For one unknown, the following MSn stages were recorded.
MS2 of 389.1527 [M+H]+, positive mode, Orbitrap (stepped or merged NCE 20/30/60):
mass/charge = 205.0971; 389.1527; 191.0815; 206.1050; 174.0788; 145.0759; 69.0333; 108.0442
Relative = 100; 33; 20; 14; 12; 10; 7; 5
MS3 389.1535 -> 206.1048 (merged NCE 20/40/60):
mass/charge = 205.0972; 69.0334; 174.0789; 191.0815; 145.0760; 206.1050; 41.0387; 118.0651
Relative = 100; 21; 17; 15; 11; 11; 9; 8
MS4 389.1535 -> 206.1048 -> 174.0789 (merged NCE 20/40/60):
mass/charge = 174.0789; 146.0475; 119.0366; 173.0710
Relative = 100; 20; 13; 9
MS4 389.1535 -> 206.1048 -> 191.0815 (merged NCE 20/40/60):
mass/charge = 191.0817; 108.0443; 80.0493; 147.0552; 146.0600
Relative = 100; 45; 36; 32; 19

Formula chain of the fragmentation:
C20H25N2O4S+ -(C9H11O2S)-> C11H14N2O2+ -(CH4O)-> C10H10N2O+
C20H25N2O4S+ -(C9H11O2S)-> C11H14N2O2+ -(CH3)-> C10H11N2O2+
- Which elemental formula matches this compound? C20H24N2O4S
- Molecular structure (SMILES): COc1ccc(NS(=O)(=O)c2c(C)cc(C)cc2C)cc1N1CCCC1=O
